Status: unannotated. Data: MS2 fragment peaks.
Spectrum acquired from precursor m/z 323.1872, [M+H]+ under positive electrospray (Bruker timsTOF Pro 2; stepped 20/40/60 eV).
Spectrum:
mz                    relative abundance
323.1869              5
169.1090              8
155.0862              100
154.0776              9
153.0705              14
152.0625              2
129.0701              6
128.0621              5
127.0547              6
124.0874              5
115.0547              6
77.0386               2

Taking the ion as [M+H]+, the neutral mass is 323.1872 - 1.0073 = 322.1799 Da.
Formula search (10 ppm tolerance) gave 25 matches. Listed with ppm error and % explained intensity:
C19H22N4O +1.7 ppm, 100%
C16H23FN4O2 -1.8 ppm, 91%
C9H20F2N10O +3.0 ppm, 95%
C12H19FN10 +6.5 ppm, 95%
Going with C19H22N4O here - most fragments fit it, +1.7 ppm off, RDBE 11.
Fragment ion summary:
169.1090 C7H13N4O+, loss of C12H10
155.0862 C12H11+, loss of C7H12N4O
154.0776 C12H10+, loss of C7H13N4O
153.0705 C12H9+, loss of C7H14N4O
129.0701 C10H9+, loss of C9H14N4O
128.0621 C10H8+, loss of C9H15N4O
127.0547 C10H7+, loss of C9H16N4O
Each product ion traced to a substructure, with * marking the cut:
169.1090 *NC(=O)CNCCn1cccn1
155.0862 *C(C)c1cccc2ccccc12
154.0776 *C(C)c1cccc2ccccc12
153.0705 *C(C)c1cccc2ccccc12
The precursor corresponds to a C19H22N4O species with structure C(NCCn1cccn1)C(=O)NC(C)c1cccc2ccccc12.
